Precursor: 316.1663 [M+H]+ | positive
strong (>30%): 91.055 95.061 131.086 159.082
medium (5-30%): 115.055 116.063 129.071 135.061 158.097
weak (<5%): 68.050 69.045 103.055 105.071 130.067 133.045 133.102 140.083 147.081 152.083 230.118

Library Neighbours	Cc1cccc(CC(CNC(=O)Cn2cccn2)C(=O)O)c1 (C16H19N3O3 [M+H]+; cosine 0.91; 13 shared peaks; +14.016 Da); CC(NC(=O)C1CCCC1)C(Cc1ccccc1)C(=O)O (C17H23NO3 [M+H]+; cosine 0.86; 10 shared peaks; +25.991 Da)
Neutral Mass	315.1583
Candidate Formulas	C17H21N3O3 (+2.3 ppm), C13H25F3NO2P (+4.8 ppm), C12H22ClN7O (+5.0 ppm), C17H24ClF2N (+7.9 ppm), C10H26FN5OS2 (+8.7 ppm); 34 CHNOPSFCl formulas within 10 ppm
Formula	C17H21N3O3
Fragments	159.082 C11H11O+, 131.086 C10H11+, 95.061 C5H7N2+
Diagnostic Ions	91.055 = benzyl/tropylium
Smiles	Cc1cccc(CC(CNC(=O)C(C)n2cccn2)C(=O)O)c1
Instrument	Bruker timsTOF Pro 2
Collision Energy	40 eV
Ccs	171.0
